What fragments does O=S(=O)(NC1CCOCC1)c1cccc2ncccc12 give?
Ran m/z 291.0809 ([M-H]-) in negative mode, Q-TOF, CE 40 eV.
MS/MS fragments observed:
<pre>
63.9634 / 0.11 [O2S-]
128.0508 / 0.12 [C9H6N-]
142.0666 / 0.25
143.0618 / 0.43
144.0449 / 0.13
154.0538 / 0.57
167.0624 / 0.60
169.0776 / 1.00
</pre>
